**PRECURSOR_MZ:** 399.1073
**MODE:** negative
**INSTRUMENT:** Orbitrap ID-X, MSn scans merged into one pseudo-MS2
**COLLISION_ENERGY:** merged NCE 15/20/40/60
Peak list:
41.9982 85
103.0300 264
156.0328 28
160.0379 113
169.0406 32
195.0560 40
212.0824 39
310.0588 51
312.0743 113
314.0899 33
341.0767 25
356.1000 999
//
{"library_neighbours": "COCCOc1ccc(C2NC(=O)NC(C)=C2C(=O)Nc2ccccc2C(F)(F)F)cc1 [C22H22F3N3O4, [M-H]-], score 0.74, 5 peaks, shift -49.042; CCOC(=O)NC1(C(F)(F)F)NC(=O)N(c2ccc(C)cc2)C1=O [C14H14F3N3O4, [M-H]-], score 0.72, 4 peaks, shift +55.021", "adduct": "[M-H]-", "formula": "C20H15F3N4O2", "fragments": "356.1000 C19H13F3N3O-; 312.0743 C17H9F3N3-; 310.0588 C17H7F3N3-; 212.0824 C12H10N3O-; 195.0560 C12H7N2O-; 160.0379 C7H5F3N-; 103.0300 C6H3N2-; 41.9982 CNO-", "neutral_losses": "CHNO (isocyanic acid) to 356.1000", "class": "Trifluoromethylbenzenes", "groups": "ketone; nitrile; urea; benzene ring; pyridine; trifluoromethyl", "smiles": "CC(=O)C1=C(C)N(c2cccc(C(F)(F)F)c2)C(=O)NC1c1ccc(C#N)nc1"}
